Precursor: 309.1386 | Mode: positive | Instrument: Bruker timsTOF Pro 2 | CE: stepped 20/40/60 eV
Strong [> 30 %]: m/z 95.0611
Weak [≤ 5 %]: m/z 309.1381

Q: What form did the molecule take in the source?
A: [M+H]+
Q: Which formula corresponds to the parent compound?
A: C14H20N4O2S
Q: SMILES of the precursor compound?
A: CN(C)S(=O)(=O)c1ccccc1CNCc1cnn(C)c1
Q: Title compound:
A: N,N-dimethyl-2-({[(1-methyl-1H-pyrazol-4-yl)methyl]amino}methyl)benzene-1-sulfonamide
